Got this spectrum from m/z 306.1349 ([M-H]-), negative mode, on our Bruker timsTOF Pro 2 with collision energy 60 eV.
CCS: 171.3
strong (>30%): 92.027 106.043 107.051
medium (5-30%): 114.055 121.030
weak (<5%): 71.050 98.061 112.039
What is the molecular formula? C16H21NO5. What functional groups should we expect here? carboxylic acid; amide; methoxy; benzene ring; pyrrolidine. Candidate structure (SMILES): COc1cccc(COC(C)C(=O)N2CCCC2C(=O)O)c1.
